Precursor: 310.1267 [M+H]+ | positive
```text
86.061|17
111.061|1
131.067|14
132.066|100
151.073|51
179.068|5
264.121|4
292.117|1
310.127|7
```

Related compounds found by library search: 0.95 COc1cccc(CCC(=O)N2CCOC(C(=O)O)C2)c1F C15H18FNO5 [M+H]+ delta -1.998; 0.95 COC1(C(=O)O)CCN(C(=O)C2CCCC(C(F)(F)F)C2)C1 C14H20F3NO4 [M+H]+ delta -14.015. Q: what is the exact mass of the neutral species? 309.1188. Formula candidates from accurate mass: C10H19F4NO5 (-1.7 ppm), C13H18F3NO4 (+2.0 ppm), C13H22Cl2FN3 (+6.3 ppm), C12H16FN7S (+7.2 ppm), C13H19ClF3N3 (-8.2 ppm); 34 CHNOPSFCl formulas within 10 ppm. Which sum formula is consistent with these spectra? C13H18F3NO4. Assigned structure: O=C(O)C1COCCN1C(=O)C1CCCC(C(F)(F)F)C1. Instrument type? Bruker timsTOF Pro 2. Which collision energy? 20 eV. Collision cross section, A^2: 163.2.
